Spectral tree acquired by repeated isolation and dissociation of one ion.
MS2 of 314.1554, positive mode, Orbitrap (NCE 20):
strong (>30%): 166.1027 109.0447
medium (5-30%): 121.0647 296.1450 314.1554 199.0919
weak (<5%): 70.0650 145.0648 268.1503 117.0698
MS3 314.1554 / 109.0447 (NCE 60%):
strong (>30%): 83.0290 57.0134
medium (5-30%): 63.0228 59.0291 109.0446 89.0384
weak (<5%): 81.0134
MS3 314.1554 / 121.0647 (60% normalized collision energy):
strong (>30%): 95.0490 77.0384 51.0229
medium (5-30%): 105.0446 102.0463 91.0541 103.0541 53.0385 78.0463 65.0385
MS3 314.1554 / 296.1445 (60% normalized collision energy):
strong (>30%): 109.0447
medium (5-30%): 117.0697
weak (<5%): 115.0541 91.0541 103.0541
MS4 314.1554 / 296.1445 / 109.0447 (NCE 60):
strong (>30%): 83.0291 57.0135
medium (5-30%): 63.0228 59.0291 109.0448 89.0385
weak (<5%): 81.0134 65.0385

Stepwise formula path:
C19H21FNO2+, minus C12H15NO2 gives C7H6F+
C19H21FNO2+, minus C11H12FNO gives C8H9O+
C19H21FNO2+, minus H2O gives C19H19FNO+, minus C12H13NO gives C7H6F+
ADDUCT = [M+H]+
FORMULA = C19H20FNO2
SMILES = O=C(C(CO)c1ccccc1)N(Cc1ccccc1F)C1CC1
